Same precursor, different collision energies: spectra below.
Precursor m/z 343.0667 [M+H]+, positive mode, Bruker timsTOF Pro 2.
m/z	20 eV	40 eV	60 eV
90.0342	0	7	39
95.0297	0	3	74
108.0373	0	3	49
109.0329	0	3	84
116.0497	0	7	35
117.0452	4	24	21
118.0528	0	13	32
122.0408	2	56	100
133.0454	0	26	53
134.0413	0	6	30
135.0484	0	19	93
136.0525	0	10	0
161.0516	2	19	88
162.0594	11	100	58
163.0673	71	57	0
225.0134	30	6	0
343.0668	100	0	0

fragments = 225.0134 C9H6FN2O2S+; 163.0673 C9H8FN2+; 161.0516 C9H6FN2+; 118.0528 C7H6N2+; 117.0452 C7H5N2+; 95.0297 C6H4F+; 90.0342 C6H4N+
formula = C16H11FN4O2S
smiles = N#Cc1ccccc1NS(=O)(=O)c1cnn(-c2ccccc2F)c1
name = N-(2-cyanophenyl)-1-(2-fluorophenyl)-1H-pyrazole-4-sulfonamide
